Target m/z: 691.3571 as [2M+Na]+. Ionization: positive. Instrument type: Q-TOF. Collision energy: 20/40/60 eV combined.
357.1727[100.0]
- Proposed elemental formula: C17H26N4OS
- Key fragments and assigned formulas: 357.1727 C17H26N4NaOS+
